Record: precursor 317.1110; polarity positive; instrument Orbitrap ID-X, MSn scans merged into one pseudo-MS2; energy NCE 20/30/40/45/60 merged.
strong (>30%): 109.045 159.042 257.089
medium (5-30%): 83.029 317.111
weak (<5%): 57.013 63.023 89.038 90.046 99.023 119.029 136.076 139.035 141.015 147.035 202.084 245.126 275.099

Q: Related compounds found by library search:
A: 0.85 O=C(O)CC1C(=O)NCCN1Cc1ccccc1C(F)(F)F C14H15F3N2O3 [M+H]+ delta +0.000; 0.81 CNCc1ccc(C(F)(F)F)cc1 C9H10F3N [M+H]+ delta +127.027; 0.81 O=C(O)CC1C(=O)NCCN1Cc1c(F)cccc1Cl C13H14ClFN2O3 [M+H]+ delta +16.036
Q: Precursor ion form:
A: [M+H]+
Q: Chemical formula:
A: C14H15F3N2O3
Q: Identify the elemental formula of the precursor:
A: C14H16F3N2O3+
Q: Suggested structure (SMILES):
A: O=C(O)CC1C(=O)NCCN1Cc1cccc(C(F)(F)F)c1
